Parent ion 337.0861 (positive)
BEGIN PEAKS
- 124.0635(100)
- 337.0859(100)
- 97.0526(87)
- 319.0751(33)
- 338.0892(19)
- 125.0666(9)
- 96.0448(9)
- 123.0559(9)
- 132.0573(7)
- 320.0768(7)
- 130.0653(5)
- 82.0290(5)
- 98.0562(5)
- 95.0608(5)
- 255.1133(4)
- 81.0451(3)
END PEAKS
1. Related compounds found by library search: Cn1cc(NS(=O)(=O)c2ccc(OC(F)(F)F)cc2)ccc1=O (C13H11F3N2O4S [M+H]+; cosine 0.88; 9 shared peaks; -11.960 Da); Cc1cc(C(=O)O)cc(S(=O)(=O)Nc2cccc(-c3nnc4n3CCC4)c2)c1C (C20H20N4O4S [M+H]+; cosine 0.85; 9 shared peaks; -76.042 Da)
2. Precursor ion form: [M+H]+
3. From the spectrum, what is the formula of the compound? C15H16N2O5S
4. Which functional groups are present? carboxylic acid; sulfonamide; benzene ring; pyridine
5. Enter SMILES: Cc1cc(C)c(S(=O)(=O)Nc2ccc(=O)n(C)c2)cc1C(=O)O
6. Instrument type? Bruker timsTOF Pro 2
7. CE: stepped 20/40/60 eV
8. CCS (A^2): 174.7
